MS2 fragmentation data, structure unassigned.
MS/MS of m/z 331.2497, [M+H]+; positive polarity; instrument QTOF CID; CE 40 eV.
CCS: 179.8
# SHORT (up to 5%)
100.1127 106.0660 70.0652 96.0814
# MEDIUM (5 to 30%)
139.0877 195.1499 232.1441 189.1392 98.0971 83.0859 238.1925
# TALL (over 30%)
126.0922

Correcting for [M+H]+, the parent compound comes out at 331.2497 - 1.0073 = 330.2424 Da.
There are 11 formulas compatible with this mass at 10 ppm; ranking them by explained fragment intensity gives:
C19H30N4O +1.4 ppm, 100%
C16H31FN4O2 -2.1 ppm, 88%
C17H35N2O2P -3.6 ppm, 88%
Fragment-based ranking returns C19H30N4O; error = +1.4 ppm, RDBE = 7.
Identify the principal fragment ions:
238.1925 C13H24N3O+, loss of C6H7N
232.1441 C13H18N3O+, loss of C6H13N
195.1499 C11H19N2O+, loss of C8H12N2
189.1392 C12H17N2+, loss of C7H14N2O
139.0877 C7H11N2O+, loss of C12H20N2
126.0922 C7H12NO+, loss of C12H19N3
100.1127 C6H14N+, loss of C13H17N3O
98.0971 C6H12N+, loss of C13H19N3O
83.0859 C6H11+, loss of C13H20N4O
The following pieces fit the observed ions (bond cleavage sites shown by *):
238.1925 *CN1CCC(NC(=O)N2CCCCC2C)CC1
232.1441 *C(=O)NC1CCN(CCc2ccncc2)CC1
189.1392 *C1CCN(CCc2ccncc2)CC1
139.0877 *NC(=O)N1CCCCC1C
The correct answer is 2-methyl-N-{1-[2-(pyridin-4-yl)ethyl]piperidin-4-yl}piperidine-1-carboxamide, C19H30N4O, SMILES C1CN(CCc2ccncc2)CCC1NC(=O)N1CCCCC1C.
